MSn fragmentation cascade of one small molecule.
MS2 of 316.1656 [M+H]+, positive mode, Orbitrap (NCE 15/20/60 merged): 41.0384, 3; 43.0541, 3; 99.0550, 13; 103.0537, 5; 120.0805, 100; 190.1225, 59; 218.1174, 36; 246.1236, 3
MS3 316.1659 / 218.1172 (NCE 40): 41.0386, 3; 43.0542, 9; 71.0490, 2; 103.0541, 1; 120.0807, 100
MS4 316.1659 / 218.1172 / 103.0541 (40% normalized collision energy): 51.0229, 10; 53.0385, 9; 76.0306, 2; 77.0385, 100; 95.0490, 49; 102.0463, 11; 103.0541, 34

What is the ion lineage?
C17H22N3O3+, minus C4H6N2O gives C13H16NO2+, minus C5H9NO2 gives C8H7+
Q: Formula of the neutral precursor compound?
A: C17H21N3O3
Q: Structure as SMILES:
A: Cc1cc(NC(=O)C(Cc2ccccc2)NC(=O)C(C)C)no1
